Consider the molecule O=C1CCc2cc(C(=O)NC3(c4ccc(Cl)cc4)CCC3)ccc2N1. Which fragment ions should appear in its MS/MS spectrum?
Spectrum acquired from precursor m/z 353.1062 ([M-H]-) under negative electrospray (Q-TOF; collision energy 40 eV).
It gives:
**Low abundance (≤ 5 %)** 145.055,171.057
**Abundant (> 30 %)** 146.061,188.072,325.075
